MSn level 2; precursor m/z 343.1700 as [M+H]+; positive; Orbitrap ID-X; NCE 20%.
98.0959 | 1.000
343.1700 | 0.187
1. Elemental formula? C17H22N6S
2. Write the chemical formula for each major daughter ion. 98.0959 C6H12N+
3. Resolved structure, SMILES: CN(C)c1cccc(-c2nn3c(CN4CCCCC4)nnc3s2)c1
